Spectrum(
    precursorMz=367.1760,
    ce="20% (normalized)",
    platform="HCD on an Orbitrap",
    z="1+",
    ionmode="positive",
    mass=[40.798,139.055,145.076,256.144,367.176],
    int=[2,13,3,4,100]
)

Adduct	[M+H]+
Neutral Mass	366.1692
Candidate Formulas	C20H30O2S2 (0.0 ppm), C8H22F4N10S (+0.4 ppm), C12H23F5N4O3 (-0.8 ppm), C20H22N4O3 (-1.3 ppm); 32 CHNOPSFCl formulas within 5 ppm
Formula	C20H22N4O3
Fragments	256.144 C15H18N3O+
Smiles	O=C(NCc1nc2ccccc2n1CC(=O)N1CCCCC1)c1ccco1
